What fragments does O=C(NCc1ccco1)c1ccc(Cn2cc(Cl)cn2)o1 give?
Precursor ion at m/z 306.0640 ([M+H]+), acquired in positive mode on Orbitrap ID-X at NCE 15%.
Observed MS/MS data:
81.0330:100 C5H5O+ / 122.0232:14 C6H4NO2+ / 124.0388:6 C6H6NO2+ / 136.0392:2 C7H6NO2+ / 147.0437:16 / 161.0595:6 / 176.0705:6 C10H10NO2+ / 201.0328:9
204.0655:87 C11H10NO3+ / 228.0347:18 / 237.0401:3
